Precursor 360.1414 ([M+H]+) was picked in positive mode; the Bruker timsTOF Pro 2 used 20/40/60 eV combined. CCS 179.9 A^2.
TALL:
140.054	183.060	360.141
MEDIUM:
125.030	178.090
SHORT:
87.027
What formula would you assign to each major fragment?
183.060 C8H11N2OS+, 178.090 C7H16NO2S+, 140.054 C7H10NS+
What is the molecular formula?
C15H25N3O3S2
Note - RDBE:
5
Please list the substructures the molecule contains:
urea, thiazole
Inferred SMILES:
CCc1cnc(C(C)NC(=O)N2CCC(C)(C)S(=O)(=O)CC2)s1
